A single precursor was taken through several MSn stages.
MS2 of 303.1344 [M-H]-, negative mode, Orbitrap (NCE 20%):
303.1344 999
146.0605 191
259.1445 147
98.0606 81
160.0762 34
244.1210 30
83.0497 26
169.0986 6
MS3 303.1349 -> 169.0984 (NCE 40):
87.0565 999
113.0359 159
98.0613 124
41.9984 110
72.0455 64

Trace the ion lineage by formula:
C16H19N2O4- -(C8H6O2)-> C8H13N2O2-
Formula: C16H20N2O4
Smiles: CN(Cc1ccc(C(=O)O)cc1)C(=O)CN1CCCCC1=O
